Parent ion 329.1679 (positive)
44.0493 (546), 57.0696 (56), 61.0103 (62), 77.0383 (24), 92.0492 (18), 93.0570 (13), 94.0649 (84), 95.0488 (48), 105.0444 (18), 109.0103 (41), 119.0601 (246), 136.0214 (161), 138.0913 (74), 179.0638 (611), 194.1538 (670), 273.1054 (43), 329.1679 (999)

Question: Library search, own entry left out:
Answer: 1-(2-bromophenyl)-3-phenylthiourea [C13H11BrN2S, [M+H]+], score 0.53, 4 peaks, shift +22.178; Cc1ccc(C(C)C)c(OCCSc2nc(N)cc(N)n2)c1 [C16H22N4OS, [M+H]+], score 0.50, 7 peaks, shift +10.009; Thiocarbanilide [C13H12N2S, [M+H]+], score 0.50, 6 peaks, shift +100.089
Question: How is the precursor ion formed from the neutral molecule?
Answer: [M+H]+
Question: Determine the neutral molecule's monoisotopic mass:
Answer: 328.1609
Question: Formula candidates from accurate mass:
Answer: C18H26ClFO2 (+0.3 ppm), C11H20N8O4 (-0.4 ppm), C19H24N2OS (-0.9 ppm), C14H24F4N2S (+3.0 ppm); 19 CHNOPSFCl formulas within 5 ppm
Question: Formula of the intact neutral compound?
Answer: C19H24N2OS
Question: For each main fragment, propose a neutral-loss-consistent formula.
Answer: 194.1538 C12H20NO+; 179.0638 C9H11N2S+; 44.0493 C2H6N+
Question: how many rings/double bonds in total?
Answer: 9
Question: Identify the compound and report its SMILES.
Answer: CC(C)(C)c1ccc(OCCNC(=S)Nc2ccccc2)cc1
Question: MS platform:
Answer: Orbitrap ID-X
Question: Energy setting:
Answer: merged NCE 15/20/30/60
